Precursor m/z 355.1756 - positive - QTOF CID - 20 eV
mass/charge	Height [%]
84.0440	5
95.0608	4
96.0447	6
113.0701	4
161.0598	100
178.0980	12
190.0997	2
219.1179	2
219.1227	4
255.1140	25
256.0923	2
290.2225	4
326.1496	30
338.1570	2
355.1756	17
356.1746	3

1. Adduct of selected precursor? [M+H]+
2. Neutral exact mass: 354.1692
3. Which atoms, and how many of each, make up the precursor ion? C19H23N4O3+
4. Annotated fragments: 326.1496 C18H20N3O3+; 255.1140 C15H15N2O2+; 178.0980 C9H12N3O+; 161.0598 C10H9O2+; 113.0701 C5H9N2O+; 96.0447 C5H6NO+; 95.0608 C5H7N2+; 84.0440 C4H6NO+
5. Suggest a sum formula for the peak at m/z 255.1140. C15H15N2O2+
6. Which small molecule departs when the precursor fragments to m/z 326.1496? CH3N
7. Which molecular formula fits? C19H22N4O3
8. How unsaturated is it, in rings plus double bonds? 11
9. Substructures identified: lactam, methoxy, secondary amine, benzene ring, furan, pyrazole
10. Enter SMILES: c1c(OC)ccc2oc(CNC3CCC(=O)NC3c3cnn(C)c3)cc12
